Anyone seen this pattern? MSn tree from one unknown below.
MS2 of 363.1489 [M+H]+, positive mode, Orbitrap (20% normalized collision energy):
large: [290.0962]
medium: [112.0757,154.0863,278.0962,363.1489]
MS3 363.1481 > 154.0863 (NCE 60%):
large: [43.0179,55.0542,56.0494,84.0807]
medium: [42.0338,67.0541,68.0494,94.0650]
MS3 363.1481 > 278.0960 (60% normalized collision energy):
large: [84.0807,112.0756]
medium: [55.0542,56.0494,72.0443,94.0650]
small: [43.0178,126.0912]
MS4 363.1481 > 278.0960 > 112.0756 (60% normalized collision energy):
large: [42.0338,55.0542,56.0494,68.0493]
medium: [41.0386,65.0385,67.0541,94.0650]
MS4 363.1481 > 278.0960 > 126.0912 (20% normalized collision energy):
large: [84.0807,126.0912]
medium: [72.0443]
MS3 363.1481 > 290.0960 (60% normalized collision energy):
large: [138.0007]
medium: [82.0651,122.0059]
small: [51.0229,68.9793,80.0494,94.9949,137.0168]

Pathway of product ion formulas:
C17H23N4O3S+ -(C4H7NO)-> C13H16N3O2S+ -(C7H6N2OS)-> C6H10NO+
C17H23N4O3S+ -(C4H7NO)-> C13H16N3O2S+ -(C6H4N2OS)-> C7H12NO+
C17H23N4O3S+ -(C3H7NO)-> C14H16N3O2S+
Neutral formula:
C17H22N4O3S
Translate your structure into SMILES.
C(NC(=O)CC)c1ccc(-c2noc(C3CCN(C(C)=O)CC3)n2)s1
Exam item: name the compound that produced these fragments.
N-({5-[5-(1-ACETYLPIPERIDIN-4-YL)-1,2,4-OXADIAZOL-3-YL]THIOPHEN-2-YL}METHYL)PROPANAMIDE
